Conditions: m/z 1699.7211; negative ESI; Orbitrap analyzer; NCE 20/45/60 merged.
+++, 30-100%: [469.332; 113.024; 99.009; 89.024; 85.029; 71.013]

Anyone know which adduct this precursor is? [M-H]-. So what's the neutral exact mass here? 1700.7305. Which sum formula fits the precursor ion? C77H119O41-. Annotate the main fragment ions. 113.024 C5H5O3-; 85.029 C4H5O2-; 71.013 C3H3O2-. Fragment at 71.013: C3H3O2-. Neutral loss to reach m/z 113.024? C72H114O38. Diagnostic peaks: 113.024 = hexuronic-acid or hexose ring fragment. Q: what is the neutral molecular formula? C77H120O41. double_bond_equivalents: 18. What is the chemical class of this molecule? Lipids and lipid-like molecules > Prenol lipids > Terpene glycosides. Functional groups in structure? carboxylic acid; ester; aldehyde; alcohol; glycoside. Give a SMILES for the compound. CC(=O)OC1C(C)OC(OC(=O)C23CCC(C)(C)CC2C2=CCC4C5(C)CCC(OC6OC(C(=O)O)C(O)C(OC7OCC(O)C(O)C7O)C6OC6OC(CO)C(O)C(O)C6O)C(C)(C=O)C5CCC4(C)C2(C)CC3)C(OC2OC(C)C(OC3OCC(O)C(OC4OCC(O)C(O)C4O)C3O)C(OC3OC(CO)C(O)C(O)C3O)C2O)C1O.
